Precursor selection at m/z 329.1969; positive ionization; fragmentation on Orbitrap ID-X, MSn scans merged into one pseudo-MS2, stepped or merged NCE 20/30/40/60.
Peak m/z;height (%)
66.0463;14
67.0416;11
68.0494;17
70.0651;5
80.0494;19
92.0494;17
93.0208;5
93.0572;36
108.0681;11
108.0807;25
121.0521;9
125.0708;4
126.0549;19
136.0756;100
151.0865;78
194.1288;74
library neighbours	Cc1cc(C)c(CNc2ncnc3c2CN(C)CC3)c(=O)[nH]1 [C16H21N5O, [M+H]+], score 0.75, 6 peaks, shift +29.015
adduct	[M+H]+
neutral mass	328.1899
candidate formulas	C14H29FO7 (-0.3 ppm), C18H24N4O2 (-0.9 ppm), C15H28ClF3N2 (+1.0 ppm), C9H26FN8O2P (-1.3 ppm), C15H25FN4O3 (-4.4 ppm); 16 CHNOPSFCl formulas within 5 ppm
formula	C18H24N4O2
fragments	194.1288 C10H16N3O+, 151.0865 C8H11N2O+, 136.0756 C8H10NO+, 108.0807 C7H10N+, 93.0572 C6H7N+
smiles	COc1ccnc(N2CCN(C(=O)c3cc[nH]c3C(C)C)CC2)c1
